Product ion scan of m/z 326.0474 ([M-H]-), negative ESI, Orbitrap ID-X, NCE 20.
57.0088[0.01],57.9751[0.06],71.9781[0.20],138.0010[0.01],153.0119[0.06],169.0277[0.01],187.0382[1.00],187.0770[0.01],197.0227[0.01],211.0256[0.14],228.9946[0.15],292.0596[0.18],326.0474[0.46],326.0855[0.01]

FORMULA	C12H14ClN5O2S
FRAGMENTS	228.9946 C7H6ClN4OS-, 71.9781 CN2S-, 57.9751 CNS-
SMILES	C(NC(=S)NNC(=O)c1nn(C)c(C)c1Cl)c1ccco1
